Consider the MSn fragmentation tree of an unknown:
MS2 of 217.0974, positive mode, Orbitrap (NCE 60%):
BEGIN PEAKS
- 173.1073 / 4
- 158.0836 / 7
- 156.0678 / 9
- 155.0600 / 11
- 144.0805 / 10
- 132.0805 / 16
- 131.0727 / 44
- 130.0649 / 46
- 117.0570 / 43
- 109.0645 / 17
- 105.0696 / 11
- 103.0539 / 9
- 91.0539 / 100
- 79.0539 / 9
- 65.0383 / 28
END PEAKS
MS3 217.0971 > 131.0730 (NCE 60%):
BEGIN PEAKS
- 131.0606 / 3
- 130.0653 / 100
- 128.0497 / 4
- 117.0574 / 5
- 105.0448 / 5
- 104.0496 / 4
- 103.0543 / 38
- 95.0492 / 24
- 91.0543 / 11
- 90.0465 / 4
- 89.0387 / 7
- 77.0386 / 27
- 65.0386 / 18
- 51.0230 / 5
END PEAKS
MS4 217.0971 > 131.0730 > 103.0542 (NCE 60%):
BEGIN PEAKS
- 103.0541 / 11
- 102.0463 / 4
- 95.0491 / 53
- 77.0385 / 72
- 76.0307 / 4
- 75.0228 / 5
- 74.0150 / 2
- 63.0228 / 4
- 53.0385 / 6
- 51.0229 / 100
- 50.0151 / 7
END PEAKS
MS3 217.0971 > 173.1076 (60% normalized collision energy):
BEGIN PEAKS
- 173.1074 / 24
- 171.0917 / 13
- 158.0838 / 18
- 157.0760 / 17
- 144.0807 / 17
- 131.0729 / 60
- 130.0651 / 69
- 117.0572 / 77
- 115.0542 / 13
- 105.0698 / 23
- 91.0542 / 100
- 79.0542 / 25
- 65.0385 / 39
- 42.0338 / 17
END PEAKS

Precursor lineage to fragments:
C12H13N2O2+ -(CO2)-> C11H13N2+
1. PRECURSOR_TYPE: [M+H]+
2. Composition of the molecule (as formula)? C12H12N2O2
3. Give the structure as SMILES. Cc1cccc(-n2ncc(C(=O)O)c2C)c1
